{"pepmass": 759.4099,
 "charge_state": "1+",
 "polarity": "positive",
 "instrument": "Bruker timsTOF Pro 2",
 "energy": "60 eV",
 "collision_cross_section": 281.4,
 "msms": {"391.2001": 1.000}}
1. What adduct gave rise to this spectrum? [2M+Na]+
2. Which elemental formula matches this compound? C22H28N2O3
3. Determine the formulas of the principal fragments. 391.2001 C22H28N2NaO3+
4. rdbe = 10
